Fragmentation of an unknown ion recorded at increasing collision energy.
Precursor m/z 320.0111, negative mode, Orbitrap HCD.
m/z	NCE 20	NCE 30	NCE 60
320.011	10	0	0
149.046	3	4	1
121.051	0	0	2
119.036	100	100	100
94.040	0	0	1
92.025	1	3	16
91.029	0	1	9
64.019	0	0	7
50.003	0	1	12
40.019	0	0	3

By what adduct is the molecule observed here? [M-H]-. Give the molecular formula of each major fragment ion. 119.036 C5H3N4-. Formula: C13H9Cl2N5O. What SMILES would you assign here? O=C(NCc1ccc(Cl)cc1Cl)c1ccc2nncn2n1.
